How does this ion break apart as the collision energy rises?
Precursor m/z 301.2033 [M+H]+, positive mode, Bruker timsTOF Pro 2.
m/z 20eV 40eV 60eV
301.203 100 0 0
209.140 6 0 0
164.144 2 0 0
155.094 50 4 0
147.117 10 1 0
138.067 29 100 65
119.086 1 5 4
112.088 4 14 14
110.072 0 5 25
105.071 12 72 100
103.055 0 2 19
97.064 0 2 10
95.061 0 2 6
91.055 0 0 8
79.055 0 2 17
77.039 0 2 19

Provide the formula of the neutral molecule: C17H24N4O
Propose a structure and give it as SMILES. Cc1ccccc1C(C)(C)CNC(=O)Nc1cc(C)n(C)n1
